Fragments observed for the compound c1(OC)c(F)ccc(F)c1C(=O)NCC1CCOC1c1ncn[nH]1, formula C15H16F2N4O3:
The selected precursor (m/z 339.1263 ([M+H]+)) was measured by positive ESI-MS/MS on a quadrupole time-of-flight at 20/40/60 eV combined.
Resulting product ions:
peak_mz,Int.,label
83.0494,0.03,C5H7O+
95.0299,0.02,
95.0612,0.02,
122.0720,0.21,
124.0877,0.02,
128.0075,0.09,
134.0720,0.04,
140.0825,0.24,
152.0826,0.29,
156.0024,0.40,
171.0263,1.00,C8H5F2O2+
321.1161,0.03,C15H15F2N4O2+
339.1268,0.62,C15H17F2N4O3+
